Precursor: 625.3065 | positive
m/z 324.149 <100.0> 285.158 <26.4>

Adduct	[2M+Na]+
Formula	C17H20FN3O
Fragments	324.149 C17H20FN3NaO+
Instrument	Bruker timsTOF Pro 2
Collision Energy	stepped 20/40/60 eV
Ccs	248.2
